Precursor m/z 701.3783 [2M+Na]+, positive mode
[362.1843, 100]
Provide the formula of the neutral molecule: C20H25N3O2. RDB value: 10. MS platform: Bruker timsTOF Pro 2. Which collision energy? 40 eV. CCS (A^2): 270.0.
